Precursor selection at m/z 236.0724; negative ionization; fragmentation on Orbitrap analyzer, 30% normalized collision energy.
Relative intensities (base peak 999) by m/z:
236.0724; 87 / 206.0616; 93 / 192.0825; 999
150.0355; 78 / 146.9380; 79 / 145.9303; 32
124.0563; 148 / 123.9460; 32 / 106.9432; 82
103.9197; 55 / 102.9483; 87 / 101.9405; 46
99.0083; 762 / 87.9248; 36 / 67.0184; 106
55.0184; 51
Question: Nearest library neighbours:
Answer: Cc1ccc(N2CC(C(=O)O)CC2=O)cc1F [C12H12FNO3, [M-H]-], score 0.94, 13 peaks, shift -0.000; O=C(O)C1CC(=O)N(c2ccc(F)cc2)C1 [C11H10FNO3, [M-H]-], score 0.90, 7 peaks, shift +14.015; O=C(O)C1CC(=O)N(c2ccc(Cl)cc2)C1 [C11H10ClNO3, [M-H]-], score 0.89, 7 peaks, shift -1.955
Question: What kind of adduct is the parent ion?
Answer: [M-H]-
Question: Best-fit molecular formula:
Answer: C12H12FNO3
Question: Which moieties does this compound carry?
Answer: carboxylic acid, lactam, benzene ring, aryl fluoride
Question: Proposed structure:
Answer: Cc1cc(N2CC(C(=O)O)CC2=O)ccc1F
